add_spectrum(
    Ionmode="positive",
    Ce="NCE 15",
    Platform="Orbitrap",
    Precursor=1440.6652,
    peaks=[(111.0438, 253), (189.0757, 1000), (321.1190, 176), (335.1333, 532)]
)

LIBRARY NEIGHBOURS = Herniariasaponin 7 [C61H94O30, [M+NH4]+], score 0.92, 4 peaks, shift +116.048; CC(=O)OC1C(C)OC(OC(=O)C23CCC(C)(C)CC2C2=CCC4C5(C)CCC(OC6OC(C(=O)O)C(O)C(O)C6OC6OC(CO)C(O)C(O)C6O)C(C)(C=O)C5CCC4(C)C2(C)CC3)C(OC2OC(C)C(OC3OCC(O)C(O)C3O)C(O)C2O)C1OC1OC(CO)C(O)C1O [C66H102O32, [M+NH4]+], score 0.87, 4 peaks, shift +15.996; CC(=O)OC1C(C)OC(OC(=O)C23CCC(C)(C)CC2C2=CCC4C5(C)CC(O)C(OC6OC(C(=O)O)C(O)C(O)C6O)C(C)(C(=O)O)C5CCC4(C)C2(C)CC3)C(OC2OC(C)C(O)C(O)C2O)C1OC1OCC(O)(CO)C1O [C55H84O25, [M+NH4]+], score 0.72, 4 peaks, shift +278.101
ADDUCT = [M+NH4]+
NEUTRAL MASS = 1422.6303
FORMULA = C66H102O33
CLASS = Terpene glycosides
NP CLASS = Terpenoids > Triterpenoids
SMILES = CC(=O)OC1C(C)OC(OC(=O)C23CCC(C)(C)CC2C2=CCC4C5(C)CCC(OC6OC(C(=O)O)C(O)C(O)C6OC6OC(CO)C(O)C(O)C6O)C(C)(C=O)C5CCC4(C)C2(C)CC3O)C(OC2OC(C)C(OC3OCC(O)C(O)C3O)C(O)C2O)C1OC1OC(CO)C(O)C1O
